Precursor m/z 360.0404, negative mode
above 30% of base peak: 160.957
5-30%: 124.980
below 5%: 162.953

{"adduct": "[M-H]-", "formula": "C15H17Cl2NO5", "smiles": "c1(OCC(=O)N(CC(=O)O)C2CCOCC2)ccc(Cl)cc1Cl", "instrument": "Bruker timsTOF Pro 2", "collision_energy": "40 eV", "ccs": "183.7"}
